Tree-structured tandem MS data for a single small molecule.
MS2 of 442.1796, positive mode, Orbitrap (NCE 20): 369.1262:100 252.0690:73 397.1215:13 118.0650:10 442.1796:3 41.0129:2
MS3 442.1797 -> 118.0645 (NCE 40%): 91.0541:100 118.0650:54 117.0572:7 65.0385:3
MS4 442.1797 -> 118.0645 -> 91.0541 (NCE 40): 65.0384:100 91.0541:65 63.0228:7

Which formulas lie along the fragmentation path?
C23H28N3O4S+ -(C15H20N2O4S)-> C8H8N+ -(CHN)-> C7H7+
Precursor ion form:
[M+H]+
Which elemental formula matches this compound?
C23H27N3O4S
Please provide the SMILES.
CCNC(=O)C1Cc2ccccc2N1C(=O)c1ccc(S(=O)(=O)N2CCCCC2)cc1
